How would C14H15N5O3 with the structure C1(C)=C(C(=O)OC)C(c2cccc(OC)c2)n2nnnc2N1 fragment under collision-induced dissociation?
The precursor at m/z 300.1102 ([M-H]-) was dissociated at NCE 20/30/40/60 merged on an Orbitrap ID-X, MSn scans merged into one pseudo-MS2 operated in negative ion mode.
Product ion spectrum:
(142.0662 10)
(143.0741 21)
(155.0376 10)
(170.0611 39)
(171.0689 36)
(183.0324 15)
(184.0767 100)
(185.0845 23)
(198.0559 64)
(199.0638 31)
(229.0742 33)
(244.0978 74)
